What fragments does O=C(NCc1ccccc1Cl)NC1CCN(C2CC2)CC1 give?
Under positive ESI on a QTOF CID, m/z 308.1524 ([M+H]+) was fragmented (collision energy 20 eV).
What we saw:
[70.065,0.02] [C4H8N+] [72.081,0.02] [C4H10N+] [124.113,0.39] [C8H14N+] [141.139,0.48] [C8H17N2+] [167.118,0.54] [C9H15N2O+] [308.153,1.00] [C16H23ClN3O+]
